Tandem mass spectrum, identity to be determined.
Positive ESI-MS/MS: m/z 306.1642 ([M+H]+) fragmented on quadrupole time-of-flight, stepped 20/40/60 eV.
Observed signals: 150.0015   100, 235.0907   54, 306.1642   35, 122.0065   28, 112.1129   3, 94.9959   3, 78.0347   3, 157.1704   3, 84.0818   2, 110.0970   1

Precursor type [M+H]+; M(neutral) = 306.1642 - 1.0073 = 305.1569 Da.
The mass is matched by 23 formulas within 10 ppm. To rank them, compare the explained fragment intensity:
C16H23N3OS +2.4 ppm, 100%
C10H22F3N3O4 +2.2 ppm, 79%
C9H20FN9S +7.5 ppm, 49%
Fragment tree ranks C16H23N3OS first (+2.4 ppm, RDBE 7).
Product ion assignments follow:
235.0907 C12H15N2OS+, loss of pyrrolidine (C4H9N)
150.0015 C7H4NOS+, loss of C9H20N2
122.0065 C6H4NS+, loss of C10H20N2O
112.1129 C7H14N+, loss of C9H10N2OS
78.0347 C5H4N+, loss of C11H20N2OS
We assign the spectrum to N-ethyl-N-[3-(pyrrolidin-1-yl)propyl]-4H-thieno[3,2-b]pyrrole-2-carboxamide, formula C16H23N3OS, SMILES CCN(CCCN1CCCC1)C(=O)c1cc2[nH]ccc2s1.
